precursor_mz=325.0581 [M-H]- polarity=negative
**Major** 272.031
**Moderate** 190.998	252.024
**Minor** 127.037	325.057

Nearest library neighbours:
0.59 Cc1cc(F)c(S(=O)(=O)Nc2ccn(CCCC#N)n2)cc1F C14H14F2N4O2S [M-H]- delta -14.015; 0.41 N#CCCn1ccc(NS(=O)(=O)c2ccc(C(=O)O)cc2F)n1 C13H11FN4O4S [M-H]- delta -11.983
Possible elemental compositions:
C15H16ClFN2OS (-0.7 ppm), C13H12F2N4O2S (+1.5 ppm), C8H16ClN6O4P (-1.7 ppm), C10H11ClF4N6 (-4.9 ppm), C9H18ClF3N2O3S (-7.7 ppm); 92 CHNOPSFCl formulas within 10 ppm
Molecular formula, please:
C13H12F2N4O2S
What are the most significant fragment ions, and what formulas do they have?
272.031 C10H8F2N3O2S-; 252.024 C10H7FN3O2S-; 190.998 C7H5F2O2S-; 127.037 C7H5F2-
SMILES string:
Cc1cc(F)c(S(=O)(=O)Nc2ccn(CCC#N)n2)cc1F
MS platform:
Bruker timsTOF Pro 2
CE:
20 eV
Collision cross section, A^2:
171.4
